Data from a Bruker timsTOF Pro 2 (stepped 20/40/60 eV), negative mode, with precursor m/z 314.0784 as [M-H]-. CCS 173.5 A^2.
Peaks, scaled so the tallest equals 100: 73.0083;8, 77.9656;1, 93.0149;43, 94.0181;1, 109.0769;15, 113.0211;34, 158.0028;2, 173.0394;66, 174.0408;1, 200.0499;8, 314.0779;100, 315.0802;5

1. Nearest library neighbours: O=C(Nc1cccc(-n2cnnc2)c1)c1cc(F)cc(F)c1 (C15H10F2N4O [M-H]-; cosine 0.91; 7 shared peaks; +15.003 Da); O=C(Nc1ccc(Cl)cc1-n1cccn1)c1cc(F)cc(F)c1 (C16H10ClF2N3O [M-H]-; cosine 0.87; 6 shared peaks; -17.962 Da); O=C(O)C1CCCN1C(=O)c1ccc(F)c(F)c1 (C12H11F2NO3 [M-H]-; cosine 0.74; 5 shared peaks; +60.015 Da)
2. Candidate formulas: C14H19FNO2PS (-0.4 ppm), C7H14F5N3O5 (+1.0 ppm), C13H15F2N3O2S (+1.2 ppm), C19H13N3S (+8.4 ppm); 52 CHNOPSFCl formulas within 10 ppm
3. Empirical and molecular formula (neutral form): C13H15F2N3O2S
4. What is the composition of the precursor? C13H14F2N3O2S-
5. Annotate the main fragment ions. 200.0499 C7H10N3O2S-, 173.0394 C6H9N2O2S-, 113.0211 C6H3F2-, 109.0769 C6H9N2-, 93.0149 C6H2F-
6. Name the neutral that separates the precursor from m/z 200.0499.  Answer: C6H4F2
7. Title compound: N-[(2,5-difluorophenyl)methyl]-1-(propan-2-yl)-1H-imidazole-4-sulfonamide
8. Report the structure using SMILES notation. CC(C)n1cnc(S(=O)(=O)NCc2cc(F)ccc2F)c1
